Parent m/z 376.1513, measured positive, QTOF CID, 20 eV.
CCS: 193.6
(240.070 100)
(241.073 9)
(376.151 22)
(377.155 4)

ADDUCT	[M+H]+
NEUTRAL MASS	375.1428
FORMULA	C16H23F2N3O3S
FRAGMENTS	240.070 C11H14NO3S+
GROUPS	amide, secondary amine, sulfonamide, benzene ring, piperazine
SMILES	Cc1cc(C(=O)N2CCNCC2C(F)F)cc(S(=O)(=O)N(C)C)c1C
NAME	5-[2-(difluoromethyl)piperazine-1-carbonyl]-N,N,2,3-tetramethylbenzene-1-sulfonamide
